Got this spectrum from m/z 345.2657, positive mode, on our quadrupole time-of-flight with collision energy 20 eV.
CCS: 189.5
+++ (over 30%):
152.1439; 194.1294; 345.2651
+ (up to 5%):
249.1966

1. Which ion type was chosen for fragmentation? [M+H]+
2. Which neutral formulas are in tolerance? C20H32N4O (+2.4 ppm), C18H37N2O2P (-2.4 ppm), C15H32F4N4 (+6.1 ppm); 10 CHNOPSFCl formulas within 10 ppm
3. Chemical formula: C20H32N4O
4. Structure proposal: c1(C)cc(C)n(CC(C)CNC(=O)N2CC3CC4CC(C3)CC2C4)n1
